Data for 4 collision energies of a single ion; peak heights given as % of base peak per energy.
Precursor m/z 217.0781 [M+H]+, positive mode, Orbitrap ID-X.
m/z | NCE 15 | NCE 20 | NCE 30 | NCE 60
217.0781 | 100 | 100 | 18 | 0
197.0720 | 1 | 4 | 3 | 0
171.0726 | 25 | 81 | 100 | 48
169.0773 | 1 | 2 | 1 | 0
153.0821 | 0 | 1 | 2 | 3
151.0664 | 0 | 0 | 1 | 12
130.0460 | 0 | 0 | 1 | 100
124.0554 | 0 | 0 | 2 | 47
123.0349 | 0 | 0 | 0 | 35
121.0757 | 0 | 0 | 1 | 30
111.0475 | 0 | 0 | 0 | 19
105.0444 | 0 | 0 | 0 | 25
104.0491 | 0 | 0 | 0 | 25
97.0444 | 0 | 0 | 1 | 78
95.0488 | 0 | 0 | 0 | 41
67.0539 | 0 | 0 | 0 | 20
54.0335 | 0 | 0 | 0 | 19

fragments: 171.0726 C8H9F2N2+; 151.0664 C8H8FN2+; 124.0554 C7H7FN+; 123.0349 C6H4FN2+; 121.0757 C7H9N2+; 105.0444 C6H5N2+; 104.0491 C7H6N+
formula: C9H10F2N2O2
smiles: C(F)(F)c1nn(CC(=O)O)c2c1CCC2
